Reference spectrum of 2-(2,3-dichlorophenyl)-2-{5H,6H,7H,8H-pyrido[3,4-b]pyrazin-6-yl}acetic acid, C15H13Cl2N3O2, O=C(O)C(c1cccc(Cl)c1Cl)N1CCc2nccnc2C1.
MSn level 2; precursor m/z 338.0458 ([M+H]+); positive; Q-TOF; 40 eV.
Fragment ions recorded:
{"masses": [107.061, 111.000, 134.072, 136.088, 146.977, 174.972],
 "heights": [48, 59, 40, 88, 59, 100]}
CCS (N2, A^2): 170.4
